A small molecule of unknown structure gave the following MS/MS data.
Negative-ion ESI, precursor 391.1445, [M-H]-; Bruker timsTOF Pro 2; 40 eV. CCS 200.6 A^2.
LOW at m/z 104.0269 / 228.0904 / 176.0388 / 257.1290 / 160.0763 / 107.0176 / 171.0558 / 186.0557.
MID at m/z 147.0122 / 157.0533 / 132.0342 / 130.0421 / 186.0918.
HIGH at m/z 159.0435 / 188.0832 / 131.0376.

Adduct [M-H]- -> M = 391.1445 + 1.0073 = 392.1518 Da
131 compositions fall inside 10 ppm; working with C18H24N4O4S (-0.1 ppm; RDBE 9).
Explained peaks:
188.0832 C10H10N3O-, loss of C8H13NO3S
147.0122 C5H7O3S-, loss of C13H16N4O
131.0376 C6H3N4-, loss of C12H20O4S
130.0421 C7H4N3-, loss of C11H19NO4S
104.0269 C5H2N3-, loss of C13H21NO4S
ID: CCOc1ccc(-c2cn(C3CN(C(=O)CS(=O)(=O)C(C)C)C3)nn2)cc1  FORMULA: C18H24N4O4S
